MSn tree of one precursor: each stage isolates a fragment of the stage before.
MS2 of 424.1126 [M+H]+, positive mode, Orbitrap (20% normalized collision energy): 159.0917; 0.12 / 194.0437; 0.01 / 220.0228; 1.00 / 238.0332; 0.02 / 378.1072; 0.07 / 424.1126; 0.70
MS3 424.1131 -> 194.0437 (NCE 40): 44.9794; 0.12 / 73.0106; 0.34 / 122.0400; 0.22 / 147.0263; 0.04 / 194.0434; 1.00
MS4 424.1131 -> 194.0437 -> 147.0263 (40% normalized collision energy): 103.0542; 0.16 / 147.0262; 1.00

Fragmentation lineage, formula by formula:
C22H19FN3O3S+ -(C12H10N2O3)-> C10H9FNS+ -(CH2FN)-> C9H7S+
- Give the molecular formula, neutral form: C22H18FN3O3S
- Proposed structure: Cc1nc(-c2ccccc2F)sc1C(=O)NC(Cc1c[nH]c2ccccc12)C(=O)O
